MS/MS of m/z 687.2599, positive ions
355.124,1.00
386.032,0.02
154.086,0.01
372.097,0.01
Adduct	[2M+Na]+
Formula	C15H19F3N2O3
Groups	amide; methoxy; pyridine; morpholine; trifluoromethyl
Smiles	COCC1CN(C(=O)c2cccnc2C(F)(F)F)CC(C)(C)O1
Instrument	Bruker timsTOF Pro 2
Collision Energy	40 eV
Ccs	254.9
